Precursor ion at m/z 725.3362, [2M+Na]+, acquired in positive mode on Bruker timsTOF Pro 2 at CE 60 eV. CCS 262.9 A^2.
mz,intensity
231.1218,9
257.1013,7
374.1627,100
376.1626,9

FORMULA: C16H25N5O2S
FRAGMENTS: 231.1218 C10H16N4NaO+
GROUPS: urea, thioether, piperidine
SMILES: Cn1ccnc(N2CCCC(NC(=O)NCC3CCCS3)C2)c1=O
